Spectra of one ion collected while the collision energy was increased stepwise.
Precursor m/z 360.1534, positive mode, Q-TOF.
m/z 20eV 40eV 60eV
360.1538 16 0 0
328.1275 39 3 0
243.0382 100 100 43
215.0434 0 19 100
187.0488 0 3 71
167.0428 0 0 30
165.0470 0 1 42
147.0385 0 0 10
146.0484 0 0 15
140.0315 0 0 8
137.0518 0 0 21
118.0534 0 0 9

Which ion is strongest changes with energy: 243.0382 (C10H6F3N2O2+) at the low end, 215.0434 (C9H6F3N2O+) at the high end.
ADDUCT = [M+H]+
FORMULA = C16H20F3N3O3
SMILES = CCN(CC(C)OC)C(=O)c1ccc2c(c1)[nH]c(=O)n2CC(F)(F)F
NAME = N-ethyl-N-(2-methoxypropyl)-2-oxo-1-(2,2,2-trifluoroethyl)-2,3-dihydro-1H-1,3-benzodiazole-5-carboxamide
